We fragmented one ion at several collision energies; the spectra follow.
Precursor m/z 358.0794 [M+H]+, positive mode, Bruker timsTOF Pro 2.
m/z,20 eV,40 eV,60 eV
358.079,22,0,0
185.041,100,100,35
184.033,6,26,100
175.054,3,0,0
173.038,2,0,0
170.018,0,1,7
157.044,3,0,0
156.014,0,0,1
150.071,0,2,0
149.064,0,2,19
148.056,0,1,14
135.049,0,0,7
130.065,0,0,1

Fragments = 184.033 C9H8ClFN+, 148.056 C9H7FN+
Formula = C15H17ClFN3O2S
Smiles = CC(C)n1cnc(S(=O)(=O)N2CCCc3cc(Cl)cc(F)c32)c1
